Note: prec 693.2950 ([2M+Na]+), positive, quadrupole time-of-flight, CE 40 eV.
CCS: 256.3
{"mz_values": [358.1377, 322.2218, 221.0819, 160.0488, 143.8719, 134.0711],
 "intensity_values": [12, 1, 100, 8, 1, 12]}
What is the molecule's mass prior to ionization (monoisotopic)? 335.1513
Q: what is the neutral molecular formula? C16H22ClN5O
Propose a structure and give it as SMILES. CN(C)CC(NC(=O)NCc1ccnn1C)c1ccc(Cl)cc1
